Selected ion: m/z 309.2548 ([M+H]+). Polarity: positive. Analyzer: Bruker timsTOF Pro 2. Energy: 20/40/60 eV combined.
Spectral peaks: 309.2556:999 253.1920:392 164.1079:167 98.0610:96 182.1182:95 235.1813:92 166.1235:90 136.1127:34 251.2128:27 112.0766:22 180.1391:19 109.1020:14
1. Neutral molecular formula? C18H32N2O2
2. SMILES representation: CC1(C)CC(NC2CCC(C(=O)N3CCCC3)C2)C(C)(C)O1
